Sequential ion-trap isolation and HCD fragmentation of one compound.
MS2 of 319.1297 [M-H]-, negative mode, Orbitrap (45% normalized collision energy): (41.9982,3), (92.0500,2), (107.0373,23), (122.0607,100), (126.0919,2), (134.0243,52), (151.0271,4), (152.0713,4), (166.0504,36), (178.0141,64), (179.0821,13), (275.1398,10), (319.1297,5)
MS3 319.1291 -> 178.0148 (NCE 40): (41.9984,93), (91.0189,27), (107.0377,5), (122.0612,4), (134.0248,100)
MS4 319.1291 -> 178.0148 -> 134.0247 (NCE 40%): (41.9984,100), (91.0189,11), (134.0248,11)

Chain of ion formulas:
C16H19N2O5- -(C8H15NO)-> C8H4NO4- -(CO2)-> C7H4NO2-
{"formula": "C16H20N2O5", "smiles": "COc1cc(NC(=O)CN2CCCCCC2=O)ccc1C(=O)O"}
